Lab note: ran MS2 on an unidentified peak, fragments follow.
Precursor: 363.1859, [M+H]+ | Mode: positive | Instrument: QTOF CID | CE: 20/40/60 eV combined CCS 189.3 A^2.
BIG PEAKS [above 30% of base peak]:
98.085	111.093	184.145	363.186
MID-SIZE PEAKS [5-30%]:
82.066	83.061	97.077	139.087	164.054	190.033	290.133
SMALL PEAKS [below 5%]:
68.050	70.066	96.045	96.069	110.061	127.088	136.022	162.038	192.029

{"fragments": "290.133 C15H20N3OS+, 190.033 C10H8NOS+, 184.145 C9H18N3O+, 111.093 C6H11N2+, 98.085 C5H10N2+", "formula": "C18H26N4O2S", "smiles": "CN(C)C(=O)CN1CCN(CC(=O)N2CCSc3ccccc32)CC1"}
